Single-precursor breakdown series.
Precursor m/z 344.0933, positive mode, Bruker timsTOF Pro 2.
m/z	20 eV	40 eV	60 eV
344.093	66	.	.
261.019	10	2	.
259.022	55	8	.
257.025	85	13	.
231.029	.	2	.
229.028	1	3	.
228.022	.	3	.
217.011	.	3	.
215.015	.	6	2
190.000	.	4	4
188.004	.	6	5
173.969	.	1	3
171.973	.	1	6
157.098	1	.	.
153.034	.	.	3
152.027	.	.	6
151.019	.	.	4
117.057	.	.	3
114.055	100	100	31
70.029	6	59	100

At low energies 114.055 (C5H8NO2+) dominates the spectrum; 70.029 (C3H4NO+) does so at high energies.
ADDUCT: [M+H]+
FRAGMENTS: 257.025 C11H11Cl2N2O+; 114.055 C5H8NO2+; 70.029 C3H4NO+
FORMULA: C15H19Cl2N3O2
SMILES: O=C(N1CCOCC1)N1CCN(c2cc(Cl)ccc2Cl)CC1
